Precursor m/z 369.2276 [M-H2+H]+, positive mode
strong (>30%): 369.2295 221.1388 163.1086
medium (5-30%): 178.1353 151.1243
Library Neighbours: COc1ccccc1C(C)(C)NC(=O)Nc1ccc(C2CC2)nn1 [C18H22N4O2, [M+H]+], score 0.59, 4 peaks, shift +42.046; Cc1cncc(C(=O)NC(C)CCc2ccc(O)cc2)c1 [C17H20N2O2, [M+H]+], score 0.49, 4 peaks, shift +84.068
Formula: C21H30N4O2
Smiles: CC(C)c1nc2c(n1C)CCN(C(=O)NC(CCCO)c1ccccc1)C2
Instrument: Bruker timsTOF Pro 2
Collision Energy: stepped 20/40/60 eV
Ccs: 203.3
